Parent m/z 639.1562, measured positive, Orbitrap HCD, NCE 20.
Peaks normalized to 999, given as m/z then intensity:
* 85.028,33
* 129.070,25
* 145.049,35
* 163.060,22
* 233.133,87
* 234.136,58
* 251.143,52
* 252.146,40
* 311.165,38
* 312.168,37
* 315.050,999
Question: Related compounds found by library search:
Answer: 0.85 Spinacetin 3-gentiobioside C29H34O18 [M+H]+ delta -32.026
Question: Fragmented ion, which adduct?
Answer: [M+H]+
Question: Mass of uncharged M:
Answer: 638.1483
Question: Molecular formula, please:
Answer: C28H30O17
Question: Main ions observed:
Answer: 315.050 C16H11O7+; 145.049 C6H9O4+; 85.028 C4H5O2+
Question: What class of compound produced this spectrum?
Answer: Phenylpropanoids and polyketides > Flavonoids > Flavonoid glycosides
Question: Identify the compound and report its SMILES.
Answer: O=c1c(OC2OC(CO)C(O)C(O)C2OC2OC(CO)C(O)C(O)C2O)c(-c2ccc(O)cc2)oc2cc3c(c(O)c12)OCO3
